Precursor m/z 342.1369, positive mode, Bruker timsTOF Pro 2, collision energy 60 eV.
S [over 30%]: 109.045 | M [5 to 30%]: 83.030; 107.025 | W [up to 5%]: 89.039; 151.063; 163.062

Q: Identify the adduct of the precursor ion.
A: [M+H]+
Q: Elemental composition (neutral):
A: C17H16FN5O2
Q: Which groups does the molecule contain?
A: lactam, benzene ring, pyrimidine, aryl fluoride
Q: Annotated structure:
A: Cc1noc2ncnc(NC3CCN(Cc4ccc(F)cc4)C3=O)c12
Q: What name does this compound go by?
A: 1-[(4-fluorophenyl)methyl]-3-({3-methyl-[1,2]oxazolo[5,4-d]pyrimidin-4-yl}amino)pyrrolidin-2-one
